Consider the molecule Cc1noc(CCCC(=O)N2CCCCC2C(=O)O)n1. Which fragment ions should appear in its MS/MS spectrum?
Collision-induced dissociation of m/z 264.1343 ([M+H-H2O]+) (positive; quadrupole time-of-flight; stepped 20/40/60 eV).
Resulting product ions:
m=83.024 i=7 [C3H3N2O+]
m=84.081 i=22 [C5H10N+]
m=125.072 i=5 [C6H9N2O+]
m=153.067 i=100 [C7H9N2O2+]
